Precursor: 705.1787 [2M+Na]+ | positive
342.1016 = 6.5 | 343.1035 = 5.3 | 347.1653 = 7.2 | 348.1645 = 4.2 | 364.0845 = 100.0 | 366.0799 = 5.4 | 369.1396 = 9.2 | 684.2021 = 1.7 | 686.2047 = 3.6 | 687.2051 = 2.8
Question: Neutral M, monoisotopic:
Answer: 341.0933
Question: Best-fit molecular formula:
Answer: C15H19NO6S
Question: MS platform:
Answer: Bruker timsTOF Pro 2
Question: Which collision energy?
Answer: 20 eV
Question: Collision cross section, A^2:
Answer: 237.3
